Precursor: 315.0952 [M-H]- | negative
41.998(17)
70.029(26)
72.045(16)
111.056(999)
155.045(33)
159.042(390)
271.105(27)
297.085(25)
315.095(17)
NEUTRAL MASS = 316.1035
FORMULA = C14H15F3N2O3
SMILES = N1(Cc2cccc(C(F)(F)F)c2)CCNC(=O)C1CC(=O)O
INSTRUMENT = Orbitrap ID-X
COLLISION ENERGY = 30% (normalized)
